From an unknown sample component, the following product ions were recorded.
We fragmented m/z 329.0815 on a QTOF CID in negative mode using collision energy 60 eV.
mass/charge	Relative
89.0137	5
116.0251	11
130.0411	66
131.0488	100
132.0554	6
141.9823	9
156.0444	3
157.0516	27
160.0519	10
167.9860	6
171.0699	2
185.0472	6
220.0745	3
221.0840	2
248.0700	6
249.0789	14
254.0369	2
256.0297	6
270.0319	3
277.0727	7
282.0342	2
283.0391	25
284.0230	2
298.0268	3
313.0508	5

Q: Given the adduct [M-H]-, what is the neutral mass? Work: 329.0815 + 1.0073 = 330.0888 Da.
formula_candidates=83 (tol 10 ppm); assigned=C16H15ClN4O2; error=+1.3 ppm; rdbe=11
Annotated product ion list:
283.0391 C14H8ClN4O-, loss of C2H6O
277.0727 C15H9N4O2-, loss of CH5Cl
249.0789 C14H9N4O-, loss of C2H5ClO
160.0519 C8H6N3O-, loss of C8H8ClNO
157.0516 C8H5N4-, loss of C8H9ClO2
130.0411 C7H4N3-, loss of C9H10ClNO2
116.0251 C6H2N3-, loss of C10H12ClNO2
The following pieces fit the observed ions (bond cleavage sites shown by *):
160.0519 *C(=O)c1cnc2[nH]c(C)nc2c1
130.0411 *c1cnc2[nH]c(C)nc2c1
116.0251 *c1cnc2[nH]c(*)nc2c1
Match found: C16H15ClN4O2 / COc1ccc(Cl)cc1N(C)C(=O)c1cnc2[nH]c(C)nc2c1
